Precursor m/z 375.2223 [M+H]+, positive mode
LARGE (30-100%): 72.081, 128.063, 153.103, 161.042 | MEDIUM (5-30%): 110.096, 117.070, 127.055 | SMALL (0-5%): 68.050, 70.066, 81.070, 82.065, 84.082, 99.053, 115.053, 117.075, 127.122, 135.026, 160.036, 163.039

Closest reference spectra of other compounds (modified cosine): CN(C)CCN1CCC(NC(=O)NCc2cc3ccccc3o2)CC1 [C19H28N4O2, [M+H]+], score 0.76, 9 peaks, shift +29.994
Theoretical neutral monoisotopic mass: 374.2140
Formula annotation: C20H30N4OS
Precursor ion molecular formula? C20H31N4OS+
Enter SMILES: CC(NC(=O)NC1CCN(CCN(C)C)CC1)c1cc2ccccc2s1
Molecule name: 3-[1-(1-benzothiophen-2-yl)ethyl]-1-{1-[2-(dimethylamino)ethyl]piperidin-4-yl}urea
MS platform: Bruker timsTOF Pro 2
Which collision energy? 60 eV
CCS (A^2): 189.5
